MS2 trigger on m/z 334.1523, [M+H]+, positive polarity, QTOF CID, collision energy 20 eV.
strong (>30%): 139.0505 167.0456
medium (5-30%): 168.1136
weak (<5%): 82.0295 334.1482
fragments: 168.1136 C8H14N3O+; 167.0456 C7H7N2O3+; 139.0505 C6H7N2O2+
formula: C15H19N5O4
smiles: CCc1nc(C2CCCN2C(=O)Cn2ccc(=O)n(C)c2=O)no1
